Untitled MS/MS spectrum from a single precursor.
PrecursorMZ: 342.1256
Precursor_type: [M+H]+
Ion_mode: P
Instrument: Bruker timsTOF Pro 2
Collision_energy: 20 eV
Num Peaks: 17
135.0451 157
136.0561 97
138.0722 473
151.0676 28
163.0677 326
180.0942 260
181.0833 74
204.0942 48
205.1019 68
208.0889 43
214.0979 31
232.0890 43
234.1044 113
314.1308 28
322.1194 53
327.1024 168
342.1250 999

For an [M+H]+ ion, the uncharged species has mass 342.1256 - 1.0073 = 341.1183 Da.
Exam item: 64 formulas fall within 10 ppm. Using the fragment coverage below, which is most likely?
C11H16FN9OS +0.2 ppm, 100%
C15H17F2N3O4 -1.1 ppm, 100%
C9H18F2N7O3P +1.9 ppm, 100%
C18H16FN3O3 +2.2 ppm, 100%
C13H17ClFN7O +4.7 ppm, 100%
C18H16FN3O3 or C15H17F2N3O4? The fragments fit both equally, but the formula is C18H16FN3O3 (+2.2 ppm, RDBE 12).
Consistent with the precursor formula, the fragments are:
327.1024 C17H14FN3O3+, loss of a methyl radical (CH3)
322.1194 C18H16N3O3+, loss of hydrogen fluoride (FH)
234.1044 C12H13FN3O+, loss of C6H4O2
232.0890 C12H11FN3O+, loss of C6H6O2
208.0889 C10H11FN3O+, loss of C8H6O2
204.0942 C11H11FN3+, loss of C7H6O3
180.0942 C9H11FN3+, loss of C9H6O3
138.0722 C8H9FN+, loss of C10H8N2O3
136.0561 C8H7FN+, loss of C10H10N2O3
Interpreted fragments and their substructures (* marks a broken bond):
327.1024 *c1cc(F)cc(NCc2noc(C3COc4ccccc4O3)n2)c1
322.1194 *c1cc(C)cc(NCc2noc(C3COc4ccccc4O3)n2)c1
234.1044 *CC(*)c1nc(CNc2cc(C)cc(F)c2)no1
232.0890 *CC(*)c1nc(CNc2cc(C)cc(F)c2)no1
Result: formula C18H16FN3O3, SMILES c1(C2COc3ccccc3O2)nc(CNc2cc(C)cc(F)c2)no1
Exact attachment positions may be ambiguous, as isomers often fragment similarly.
